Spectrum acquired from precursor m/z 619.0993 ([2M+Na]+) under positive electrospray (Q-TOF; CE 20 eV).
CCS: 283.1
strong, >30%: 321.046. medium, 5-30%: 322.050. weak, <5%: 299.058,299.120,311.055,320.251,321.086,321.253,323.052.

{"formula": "C11H14N4O2S2"}
